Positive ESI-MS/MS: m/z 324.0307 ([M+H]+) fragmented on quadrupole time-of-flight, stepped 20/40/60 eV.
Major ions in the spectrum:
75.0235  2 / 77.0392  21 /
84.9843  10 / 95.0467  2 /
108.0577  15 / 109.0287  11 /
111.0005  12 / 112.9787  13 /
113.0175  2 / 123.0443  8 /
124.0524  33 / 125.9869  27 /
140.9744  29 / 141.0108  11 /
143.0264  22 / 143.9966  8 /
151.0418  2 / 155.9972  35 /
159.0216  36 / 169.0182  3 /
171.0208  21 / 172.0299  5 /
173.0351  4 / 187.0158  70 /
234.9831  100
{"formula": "C11H14ClNO6S", "smiles": "COc1cc(OC)c(S(=O)(=O)N(C)CC(=O)O)cc1Cl"}
